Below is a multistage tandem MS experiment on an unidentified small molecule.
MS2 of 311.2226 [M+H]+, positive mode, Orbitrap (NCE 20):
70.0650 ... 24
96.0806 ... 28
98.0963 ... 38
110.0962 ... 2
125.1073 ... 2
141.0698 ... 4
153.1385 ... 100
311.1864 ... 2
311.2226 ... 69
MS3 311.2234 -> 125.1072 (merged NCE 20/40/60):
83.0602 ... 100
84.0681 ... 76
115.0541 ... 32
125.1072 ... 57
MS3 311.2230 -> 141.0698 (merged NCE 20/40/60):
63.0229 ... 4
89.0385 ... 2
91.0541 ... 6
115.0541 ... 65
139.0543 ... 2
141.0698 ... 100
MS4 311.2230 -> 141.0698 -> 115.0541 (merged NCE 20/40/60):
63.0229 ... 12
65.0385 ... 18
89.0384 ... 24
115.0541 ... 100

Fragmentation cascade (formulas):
C19H27N4+ -(C12H14N2)-> C7H13N2+
Formula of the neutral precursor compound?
C19H26N4
Give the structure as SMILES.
C1(c2nc3ccccc3n2C2CN(C3CCN(C)CC3)C2)CC1
